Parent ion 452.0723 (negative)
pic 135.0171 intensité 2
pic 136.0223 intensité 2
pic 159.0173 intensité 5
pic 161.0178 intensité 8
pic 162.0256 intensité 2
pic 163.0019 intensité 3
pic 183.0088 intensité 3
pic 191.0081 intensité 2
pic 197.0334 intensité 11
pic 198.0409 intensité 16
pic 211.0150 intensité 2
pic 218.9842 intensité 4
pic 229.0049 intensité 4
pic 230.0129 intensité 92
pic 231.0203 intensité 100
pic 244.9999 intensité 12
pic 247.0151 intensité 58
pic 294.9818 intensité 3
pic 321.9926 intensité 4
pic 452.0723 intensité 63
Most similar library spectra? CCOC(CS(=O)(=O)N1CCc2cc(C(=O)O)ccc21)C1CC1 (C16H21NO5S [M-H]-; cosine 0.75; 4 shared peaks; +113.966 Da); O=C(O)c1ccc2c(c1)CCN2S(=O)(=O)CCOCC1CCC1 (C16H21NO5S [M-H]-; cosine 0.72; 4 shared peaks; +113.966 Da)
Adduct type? [M-H]-
Formulas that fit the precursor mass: C15H16N7O8P (-0.5 ppm), C20H18F3N3O2S2 (+0.7 ppm), C16H16ClN7O7 (-0.9 ppm), C11H16ClF4N7O6 (+2.0 ppm), C13H21FN7O4PS2 (-4.9 ppm); 165 CHNOPSFCl formulas within 5 ppm
Write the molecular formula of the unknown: C20H18F3N3O2S2
DBE: 12
Moieties: sulfonamide; benzene ring; thiophene; pyrazole; trifluoromethyl
Identify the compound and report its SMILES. Cc1sc(-c2cc(C(F)(F)F)[nH]n2)cc1S(=O)(=O)N1CC=C(c2ccccc2)CC1
Instrument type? Orbitrap ID-X
CE: merged NCE 20/45/60
